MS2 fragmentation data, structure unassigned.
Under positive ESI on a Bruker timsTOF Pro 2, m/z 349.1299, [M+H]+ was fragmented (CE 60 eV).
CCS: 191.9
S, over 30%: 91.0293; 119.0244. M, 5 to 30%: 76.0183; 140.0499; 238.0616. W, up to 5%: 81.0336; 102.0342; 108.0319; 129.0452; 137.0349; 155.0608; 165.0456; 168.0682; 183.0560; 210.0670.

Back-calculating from [M+H]+, 349.1299 - 1.0073 yields a neutral mass of 348.1226 Da.
The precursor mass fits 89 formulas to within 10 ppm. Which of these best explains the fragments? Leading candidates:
C10H18FN8O3P +0.8 ppm, 95%
C19H16N4O3 +1.1 ppm, 98%
C16H17FN4O4 -2.2 ppm, 92%
C14H17ClN8O +3.6 ppm, 96%
C13H17N8O2P +4.1 ppm, 98%
Parsimony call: C19H16N4O3 (+1.1 ppm, RDBE 14) beats C13H17N8O2P, which covers the fragments equally but needs more heteroatom kinds.
Assigned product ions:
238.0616 C13H8N3O2+, loss of C6H9NO
183.0560 C11H7N2O+, loss of C8H10N2O2
165.0456 C11H5N2+, loss of C8H12N2O3
155.0608 C10H7N2+, loss of C9H10N2O3
140.0499 C10H6N+, loss of C9H11N3O3
119.0244 C6H3N2O+, loss of C13H14N2O2
91.0293 C5H3N2+, loss of C14H14N2O3
81.0336 C5H5O+, loss of C14H12N4O2
76.0183 C5H2N+, loss of C14H15N3O3
For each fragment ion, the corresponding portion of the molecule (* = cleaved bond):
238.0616 *C(=O)Nc1ccc(Oc2cccc(C#N)c2)nc1
183.0560 *Nc1ccc(Oc2cccc(*)c2)nc1
119.0244 *C(=O)Nc1ccc(*)nc1
91.0293 *Nc1ccc(*)nc1
The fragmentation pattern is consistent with CN(Cc1ccco1)C(=O)Nc1ccc(Oc2cccc(C#N)c2)nc1, formula C19H16N4O3.
